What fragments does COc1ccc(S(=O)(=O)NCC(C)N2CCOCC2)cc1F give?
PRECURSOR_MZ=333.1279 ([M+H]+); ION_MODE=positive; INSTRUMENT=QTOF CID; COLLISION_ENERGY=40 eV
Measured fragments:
Peak m/z:
77.0389; 84.0811; 88.0757; 95.0292; 110.0161; 114.0916; 125.0402; 128.1075; 141.0351; 153.0464; 189.0025; 190.9996
Relative intensity:
12; 10; 11; 14; 6; 16; 100; 87; 63; 13; 85; 6
ion:
C6H5+; C5H10N+; C4H10NO+; C6H4F+; C6H3FO+; C6H12NO+; C7H6FO+; C7H14NO+; -; -; C7H6FO3S+; -
CCS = 173.1
